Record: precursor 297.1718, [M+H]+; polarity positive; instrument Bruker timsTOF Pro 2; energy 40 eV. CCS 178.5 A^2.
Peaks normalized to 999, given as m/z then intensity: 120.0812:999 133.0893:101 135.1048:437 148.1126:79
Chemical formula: C17H20N4O. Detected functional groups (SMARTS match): aniline nitrogen; benzene ring; pyrazole. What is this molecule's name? 2-ethyl-6-methyl-N-{[3-(1-methyl-1H-pyrazol-4-yl)-1,2-oxazol-5-yl]methyl}aniline. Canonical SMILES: CCc1cccc(C)c1NCc1cc(-c2cnn(C)c2)no1.
